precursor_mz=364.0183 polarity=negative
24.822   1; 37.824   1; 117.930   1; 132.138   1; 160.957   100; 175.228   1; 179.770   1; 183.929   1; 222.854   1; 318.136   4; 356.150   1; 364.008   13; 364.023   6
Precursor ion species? [M-H]-. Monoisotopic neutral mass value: 365.0255. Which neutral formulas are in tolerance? C14H17Cl2NO4S (+0.1 ppm), C21H4F5N (-2.2 ppm), C10H18ClFNO6PS (-2.5 ppm), C10H10ClF2N7O2S (-4.8 ppm), C13H14ClFNO6P (+6.7 ppm); 143 CHNOPSFCl formulas within 10 ppm. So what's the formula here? C14H17Cl2NO4S. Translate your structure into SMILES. CC(Oc1ccc(Cl)cc1Cl)C(=O)NC1CCS(=O)(=O)CC1. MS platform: Bruker timsTOF Pro 2. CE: stepped 20/40/60 eV. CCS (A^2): 189.2.
